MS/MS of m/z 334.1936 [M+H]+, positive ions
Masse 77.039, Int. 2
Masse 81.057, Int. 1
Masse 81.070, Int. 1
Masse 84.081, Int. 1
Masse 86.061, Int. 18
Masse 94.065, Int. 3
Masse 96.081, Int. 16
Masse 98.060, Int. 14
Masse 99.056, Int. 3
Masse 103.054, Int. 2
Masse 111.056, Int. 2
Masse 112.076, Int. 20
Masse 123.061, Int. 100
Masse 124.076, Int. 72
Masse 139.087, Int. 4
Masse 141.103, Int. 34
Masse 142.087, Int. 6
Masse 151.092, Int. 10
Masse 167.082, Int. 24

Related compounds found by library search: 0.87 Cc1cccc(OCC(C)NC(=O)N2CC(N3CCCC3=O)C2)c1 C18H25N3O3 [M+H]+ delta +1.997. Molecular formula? C18H24FN3O2. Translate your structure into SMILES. C1CCC(=O)N1C1CN(C(=O)NC(C)Cc2ccc(F)cc2C)C1. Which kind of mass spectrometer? Bruker timsTOF Pro 2. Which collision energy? 40 eV. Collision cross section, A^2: 175.2.
